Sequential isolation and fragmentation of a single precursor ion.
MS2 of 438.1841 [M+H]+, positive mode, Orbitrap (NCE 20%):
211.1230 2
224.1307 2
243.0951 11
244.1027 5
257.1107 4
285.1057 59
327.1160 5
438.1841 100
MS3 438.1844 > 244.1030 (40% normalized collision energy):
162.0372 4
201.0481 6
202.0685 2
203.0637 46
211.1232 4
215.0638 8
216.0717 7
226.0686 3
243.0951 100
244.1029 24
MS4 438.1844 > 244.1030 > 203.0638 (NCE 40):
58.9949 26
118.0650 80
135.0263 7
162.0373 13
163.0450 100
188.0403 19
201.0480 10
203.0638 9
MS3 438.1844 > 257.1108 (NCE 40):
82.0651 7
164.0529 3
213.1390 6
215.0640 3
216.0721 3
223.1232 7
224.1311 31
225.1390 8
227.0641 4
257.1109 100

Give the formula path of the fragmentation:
C24H28N3O3S+ -(C10H12NO3)-> C14H16N2S+ -(C3H5)-> C11H11N2S+
C24H28N3O3S+ -(C9H11NO3)-> C15H17N2S+
- Molecular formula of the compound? C24H27N3O3S
- Annotated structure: C1CCC2(C1)N=C(SCC(=O)Nc1cc(OC)ccc1OC)C(c1ccc(C)cc1)=N2
